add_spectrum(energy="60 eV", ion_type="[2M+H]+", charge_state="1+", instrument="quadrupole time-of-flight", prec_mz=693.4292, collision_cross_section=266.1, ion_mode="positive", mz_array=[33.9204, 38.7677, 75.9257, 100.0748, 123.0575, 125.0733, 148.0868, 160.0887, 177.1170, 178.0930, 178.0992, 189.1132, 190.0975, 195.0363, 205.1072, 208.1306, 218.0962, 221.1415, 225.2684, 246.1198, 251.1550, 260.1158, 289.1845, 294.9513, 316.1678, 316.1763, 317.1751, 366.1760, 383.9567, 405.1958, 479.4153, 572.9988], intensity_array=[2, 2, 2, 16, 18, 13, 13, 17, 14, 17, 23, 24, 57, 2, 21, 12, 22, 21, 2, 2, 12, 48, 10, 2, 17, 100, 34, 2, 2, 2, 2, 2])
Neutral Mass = 346.2117
Formula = C17H26N6O2
Fragments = 316.1763 C16H22N5O2+, 260.1158 C12H14N5O2+, 190.0975 C10H12N3O+
Rdbe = 8
Smiles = CCCCc1noc(CNC2CC(=O)N(C)C2c2cnn(C)c2C)n1
